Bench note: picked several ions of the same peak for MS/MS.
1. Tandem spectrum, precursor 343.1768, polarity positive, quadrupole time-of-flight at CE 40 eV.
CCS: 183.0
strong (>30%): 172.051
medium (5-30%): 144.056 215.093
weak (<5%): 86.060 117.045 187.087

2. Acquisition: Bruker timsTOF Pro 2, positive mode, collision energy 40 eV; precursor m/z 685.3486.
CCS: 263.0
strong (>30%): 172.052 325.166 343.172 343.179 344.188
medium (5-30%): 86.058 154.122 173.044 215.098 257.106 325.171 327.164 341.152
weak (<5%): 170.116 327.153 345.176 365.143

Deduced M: 342.1695 from 343.1768 as [M+H]+; 342.1707 from 685.3486 as [2M+H]+.
{"formula": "C18H22N4O3", "fragments": "from the [M+H]+ precursor, 215.093 C11H11N4O+; 172.051 C9H6N3O+; 144.056 C8H6N3+", "smiles": "O=C(c1ccc(-c2ncn[nH]2)cc1)N1CCOCC1C1CCCC1O", "name": "2-{4-[4-(1H-1,2,4-triazol-5-yl)benzoyl]morpholin-3-yl}cyclopentan-1-ol"}
